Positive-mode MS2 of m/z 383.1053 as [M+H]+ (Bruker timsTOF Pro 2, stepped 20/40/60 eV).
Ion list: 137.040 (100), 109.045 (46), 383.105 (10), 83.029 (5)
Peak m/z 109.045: C7H6F+. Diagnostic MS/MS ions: 109.045 = fluorobenzyl. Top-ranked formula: C15H18F4N2O3S. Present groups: amide; sulfonamide; benzene ring; pyrrolidine; trifluoromethyl; aryl fluoride. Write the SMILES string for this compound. Cc1c(F)cccc1C(=O)N1CC(C(F)(F)F)C(S(=O)(=O)N(C)C)C1.
